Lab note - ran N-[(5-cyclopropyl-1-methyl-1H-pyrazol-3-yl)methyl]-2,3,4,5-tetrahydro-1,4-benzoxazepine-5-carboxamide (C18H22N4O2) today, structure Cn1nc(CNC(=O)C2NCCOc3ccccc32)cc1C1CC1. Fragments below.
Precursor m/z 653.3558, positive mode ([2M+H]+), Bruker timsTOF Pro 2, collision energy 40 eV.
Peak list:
over 30% | 148.0763,327.1823
5 to 30% | 135.0923,152.1188
up to 5% | 282.1611
